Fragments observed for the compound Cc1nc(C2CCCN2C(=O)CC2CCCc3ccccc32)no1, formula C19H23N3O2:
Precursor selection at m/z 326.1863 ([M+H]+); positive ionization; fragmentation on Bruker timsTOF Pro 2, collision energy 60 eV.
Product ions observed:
30-100%: [70.0654 [C4H8N+], 91.0546 [C7H7+], 131.0860 [C10H11+]]
5-30%: [115.0546 [C9H7+], 116.0623 [C9H8+], 129.0704 [C10H9+]]
0-5%: [103.0546 [C8H7+]]
Ion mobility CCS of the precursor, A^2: 172.5
